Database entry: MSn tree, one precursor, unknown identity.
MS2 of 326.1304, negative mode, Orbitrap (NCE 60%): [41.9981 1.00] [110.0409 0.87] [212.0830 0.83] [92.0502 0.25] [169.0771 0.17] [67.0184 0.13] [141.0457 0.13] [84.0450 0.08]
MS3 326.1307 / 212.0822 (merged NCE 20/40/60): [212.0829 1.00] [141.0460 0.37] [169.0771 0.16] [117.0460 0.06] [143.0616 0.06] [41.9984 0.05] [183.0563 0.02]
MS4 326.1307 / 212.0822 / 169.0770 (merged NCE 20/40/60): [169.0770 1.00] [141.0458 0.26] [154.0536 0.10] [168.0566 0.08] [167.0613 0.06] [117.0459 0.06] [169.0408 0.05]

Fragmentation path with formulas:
C18H17FN3O2-, minus C6H7FO gives C12H10N3O-, minus CHNO gives C11H9N2-
Question: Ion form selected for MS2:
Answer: [M-H]-
Question: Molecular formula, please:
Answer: C18H18FN3O2
Question: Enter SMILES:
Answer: c1cc(F)cc(NC(=O)NC2CCCN(c3ccccc3)C2=O)c1
